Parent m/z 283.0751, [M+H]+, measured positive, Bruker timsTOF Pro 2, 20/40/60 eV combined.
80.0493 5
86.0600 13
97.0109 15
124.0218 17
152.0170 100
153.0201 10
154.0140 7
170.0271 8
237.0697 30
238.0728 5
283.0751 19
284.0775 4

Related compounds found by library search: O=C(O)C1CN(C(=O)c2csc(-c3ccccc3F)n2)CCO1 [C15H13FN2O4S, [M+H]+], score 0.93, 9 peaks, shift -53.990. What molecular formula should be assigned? C12H14N2O4S. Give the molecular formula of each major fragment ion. 237.0697 C11H13N2O2S+; 152.0170 C7H6NOS+; 124.0218 C6H6NS+; 86.0600 C4H8NO+. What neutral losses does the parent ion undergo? CH2O2 (formic acid (or H2O + CO)) to 237.0697. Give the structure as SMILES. OC(=O)C1COCCN1C(=O)c1csc(C2CC2)n1.
